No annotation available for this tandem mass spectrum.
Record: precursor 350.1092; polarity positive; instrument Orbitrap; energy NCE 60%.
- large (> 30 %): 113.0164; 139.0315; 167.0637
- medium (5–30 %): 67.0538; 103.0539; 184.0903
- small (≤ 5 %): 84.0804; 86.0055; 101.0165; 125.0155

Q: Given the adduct [M+H]+, what is the neutral mass? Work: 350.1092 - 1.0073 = 349.1019 Da.
Formula: C17H20ClN3OS, +1.0 ppm, RDBE 9 (one of 40 candidates at 5 ppm).
Fragment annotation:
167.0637 C8H11N2S+, loss of C9H10ClNO
139.0315 C8H8Cl+, loss of C9H13N3OS
113.0164 C4H5N2S+, loss of C13H16ClNO
103.0539 C8H7+, loss of C9H14ClN3OS
67.0538 C5H7+, loss of C12H14ClN3OS
Cleaved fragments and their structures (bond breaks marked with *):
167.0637 *CC1CCCN1c1nccs1
139.0315 *CCc1cccc(Cl)c1
113.0164 *CN(*)c1nccs1
103.0539 *CCc1cccc(*)c1
Structure: O=C(CCc1cccc(Cl)c1)NCC1CCCN1c1nccs1 (C17H20ClN3OS).
